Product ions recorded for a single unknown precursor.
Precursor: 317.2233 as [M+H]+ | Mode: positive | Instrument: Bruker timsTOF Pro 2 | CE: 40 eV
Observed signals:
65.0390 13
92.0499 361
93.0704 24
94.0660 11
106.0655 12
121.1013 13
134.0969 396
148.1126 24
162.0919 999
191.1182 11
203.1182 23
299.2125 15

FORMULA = C19H28N2O2
SMILES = CC(C)Nc1cccc(C(=O)N2CCC3(O)CCCCC3C2)c1
